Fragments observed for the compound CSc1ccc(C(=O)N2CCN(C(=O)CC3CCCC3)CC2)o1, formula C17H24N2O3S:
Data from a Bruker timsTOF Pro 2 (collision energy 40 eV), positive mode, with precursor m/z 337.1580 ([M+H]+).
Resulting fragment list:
peaks = [(141.001,100,"C6H5O2S+"),(85.011,33,"C4H5S+"),(83.086,18,"C6H11+"),(227.085,10,"C10H15N2O2S+"),(184.044,10,"C8H10NO2S+"),(113.072,9,"C5H9N2O+"),(142.997,5),(113.006,5,"C5H5OS+")]
CCS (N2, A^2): 187.3
